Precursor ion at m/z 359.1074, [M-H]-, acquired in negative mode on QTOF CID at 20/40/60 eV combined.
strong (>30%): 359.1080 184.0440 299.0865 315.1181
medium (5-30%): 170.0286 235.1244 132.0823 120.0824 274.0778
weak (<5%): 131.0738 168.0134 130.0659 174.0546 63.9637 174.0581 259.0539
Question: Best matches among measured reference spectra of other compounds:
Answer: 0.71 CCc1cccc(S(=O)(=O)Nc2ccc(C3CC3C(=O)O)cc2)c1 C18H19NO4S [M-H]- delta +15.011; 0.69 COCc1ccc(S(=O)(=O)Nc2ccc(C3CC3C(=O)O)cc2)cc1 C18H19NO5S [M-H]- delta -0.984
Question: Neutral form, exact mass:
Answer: 360.1144
Question: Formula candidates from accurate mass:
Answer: C18H20N2O4S (+0.8 ppm), C16H25O5PS (-3.8 ppm), C11H17FN8O3S (+5.1 ppm); 107 CHNOPSFCl formulas within 10 ppm
Question: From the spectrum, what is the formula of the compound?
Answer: C18H20N2O4S
Question: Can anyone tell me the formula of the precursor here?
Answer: C18H19N2O4S-
Question: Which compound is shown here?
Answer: rac-(1R,2R)-2-{4-[4-(dimethylamino)benzenesulfonamido]phenyl}cyclopropane-1-carboxylic acid
Question: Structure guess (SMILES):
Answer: CN(C)c1ccc(S(=O)(=O)Nc2ccc(C3CC3C(=O)O)cc2)cc1
